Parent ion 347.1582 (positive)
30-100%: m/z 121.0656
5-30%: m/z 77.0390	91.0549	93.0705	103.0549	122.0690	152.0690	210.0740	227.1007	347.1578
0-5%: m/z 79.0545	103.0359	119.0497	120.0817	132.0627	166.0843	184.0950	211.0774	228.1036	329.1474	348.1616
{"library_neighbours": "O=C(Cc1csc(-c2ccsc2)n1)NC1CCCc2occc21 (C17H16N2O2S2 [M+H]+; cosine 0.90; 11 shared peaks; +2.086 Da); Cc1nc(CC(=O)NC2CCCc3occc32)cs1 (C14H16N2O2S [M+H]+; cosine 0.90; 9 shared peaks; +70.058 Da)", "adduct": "[M+H]+", "candidate_formulas": "C16H21F3N2O3 (+1.4 ppm), C21H24ClFO (+2.8 ppm), C11H22ClF3N6O (+3.9 ppm); 66 CHNOPSFCl formulas within 10 ppm", "formula": "C16H21F3N2O3", "smiles": "COC1(C(F)(F)F)CCN(C(=O)NC2CCCc3occc32)CC1", "instrument": "Bruker timsTOF Pro 2", "collision_energy": "stepped 20/40/60 eV", "ccs": "175.9"}
